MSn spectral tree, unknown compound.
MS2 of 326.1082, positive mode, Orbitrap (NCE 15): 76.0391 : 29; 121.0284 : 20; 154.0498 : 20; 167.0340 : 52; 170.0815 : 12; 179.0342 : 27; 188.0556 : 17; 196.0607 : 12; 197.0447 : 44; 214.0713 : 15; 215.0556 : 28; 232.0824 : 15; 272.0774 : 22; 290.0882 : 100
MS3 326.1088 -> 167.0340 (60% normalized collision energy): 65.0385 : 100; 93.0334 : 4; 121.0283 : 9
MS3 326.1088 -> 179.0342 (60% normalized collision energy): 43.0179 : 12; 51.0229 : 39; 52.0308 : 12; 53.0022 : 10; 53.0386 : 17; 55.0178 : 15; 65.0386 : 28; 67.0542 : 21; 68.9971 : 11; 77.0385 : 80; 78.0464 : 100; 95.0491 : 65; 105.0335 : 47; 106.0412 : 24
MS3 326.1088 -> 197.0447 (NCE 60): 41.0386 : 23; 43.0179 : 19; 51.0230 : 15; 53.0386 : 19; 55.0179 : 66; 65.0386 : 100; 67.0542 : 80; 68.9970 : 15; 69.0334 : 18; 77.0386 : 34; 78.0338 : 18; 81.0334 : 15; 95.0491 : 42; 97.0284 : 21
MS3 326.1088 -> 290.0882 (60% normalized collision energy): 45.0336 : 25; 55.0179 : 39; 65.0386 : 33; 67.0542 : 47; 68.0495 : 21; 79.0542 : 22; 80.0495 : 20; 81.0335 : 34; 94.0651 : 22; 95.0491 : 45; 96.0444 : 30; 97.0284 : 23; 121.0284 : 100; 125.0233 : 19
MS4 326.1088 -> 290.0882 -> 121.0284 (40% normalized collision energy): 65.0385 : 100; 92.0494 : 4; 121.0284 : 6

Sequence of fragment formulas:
C11H20NO10+ -(C3H13NO6)-> C8H7O4+
C11H20NO10+ -(C2H11NO5)-> C9H9O5+
C11H20NO10+ -(H4O2)-> C11H16NO8+
- Which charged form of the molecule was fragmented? [M+H]+
- Give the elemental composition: C11H19NO10
- Class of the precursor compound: Organic oxygen compounds > Organooxygen compounds > Carbohydrates and carbohydrate conjugates
- What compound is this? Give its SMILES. O=C(CO)NC1C(O)CC(O)(C(=O)O)OC1C(O)C(O)CO
- Proper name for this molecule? 3,5-Dideoxy-5-((Hydroxyacetyl)amino)-D-glycero-D-galacto-2-nonulosonic Acid
- Family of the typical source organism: Hominidae
